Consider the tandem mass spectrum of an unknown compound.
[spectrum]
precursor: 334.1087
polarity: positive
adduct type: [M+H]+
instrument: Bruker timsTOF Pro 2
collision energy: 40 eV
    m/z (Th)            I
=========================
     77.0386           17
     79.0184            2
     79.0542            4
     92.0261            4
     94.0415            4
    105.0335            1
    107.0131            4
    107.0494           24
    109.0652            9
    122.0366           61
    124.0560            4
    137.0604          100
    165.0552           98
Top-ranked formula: C17H16FNO5
Annotation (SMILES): COc1cc(OC)cc(C(=O)NC(C(=O)O)c2ccccc2F)c1
